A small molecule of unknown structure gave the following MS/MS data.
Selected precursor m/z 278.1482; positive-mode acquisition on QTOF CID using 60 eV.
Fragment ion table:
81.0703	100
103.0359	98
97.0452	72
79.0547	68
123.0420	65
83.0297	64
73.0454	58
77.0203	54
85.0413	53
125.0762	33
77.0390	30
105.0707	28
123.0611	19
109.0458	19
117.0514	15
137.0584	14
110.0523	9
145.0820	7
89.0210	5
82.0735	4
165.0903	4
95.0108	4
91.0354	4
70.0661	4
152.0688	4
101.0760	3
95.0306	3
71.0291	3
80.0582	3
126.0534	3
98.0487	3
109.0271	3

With [M+H]+ as the ion type, we get M = 278.1482 - 1.0073 = 277.1409.
10 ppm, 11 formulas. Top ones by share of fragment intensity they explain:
C12H18F3N3O +2.6 ppm, 99%
C12H21F2N3S -5.4 ppm, 81%
C15H17F2N3 +6.7 ppm, 81%
m/z 123.0420 unexplained by C15H17F2N3; explained by C12H18F3N3O as C5H6F3+.
C12H18F3N3O is favoured by the fragmentation data (+2.6 ppm; RDBE 4).
What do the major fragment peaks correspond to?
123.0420 C5H6F3+, loss of C7H13N3O
103.0359 C5H5F2+, loss of C7H14FN3O
97.0452 C6H6F+, loss of C6H13F2N3O
83.0297 C5H4F+, loss of C7H15F2N3O
81.0703 C6H9+, loss of C6H10F3N3O
79.0547 C6H7+, loss of C6H12F3N3O
73.0454 C4H6F+, loss of C8H13F2N3O
The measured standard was (1S,2S)-N-[(3-methyl-1,2,4-oxadiazol-5-yl)methyl]-2-(2,2,2-trifluoroethyl)cyclohexan-1-amine (C12H18F3N3O), SMILES Cc1noc(CNC2CCCCC2CC(F)(F)F)n1.
